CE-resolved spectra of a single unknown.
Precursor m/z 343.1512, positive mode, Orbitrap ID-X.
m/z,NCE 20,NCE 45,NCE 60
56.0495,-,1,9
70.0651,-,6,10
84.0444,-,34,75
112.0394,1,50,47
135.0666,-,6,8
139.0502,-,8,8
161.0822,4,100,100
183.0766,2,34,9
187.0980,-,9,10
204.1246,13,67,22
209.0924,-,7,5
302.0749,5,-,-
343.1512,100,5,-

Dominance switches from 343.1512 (C16H19N6O3+) to 161.0822 (C8H9N4+) across the collision energy range.
- Adduct: [M+H]+
- Peak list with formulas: 204.1246 C10H14N5+; 187.0980 C10H11N4+; 183.0766 C8H11N2O3+; 161.0822 C8H9N4+; 112.0394 C5H6NO2+; 84.0444 C4H6NO+; 70.0651 C4H8N+
- Which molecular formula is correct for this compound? C16H18N6O3
- SMILES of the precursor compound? O=C(CN1C(=O)CCC1=O)N1CCN(c2ncnc3[nH]ccc23)CC1
